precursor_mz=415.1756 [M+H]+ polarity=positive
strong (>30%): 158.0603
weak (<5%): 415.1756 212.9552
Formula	C22H21F3N4O
Fragments	158.0603 C10H8NO+
Smiles	Cn1cc(C(=O)N2CC3CN(c4ccc(C(F)(F)F)cn4)CC3C2)c2ccccc21
Instrument	Orbitrap ID-X
Collision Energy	20% (normalized)
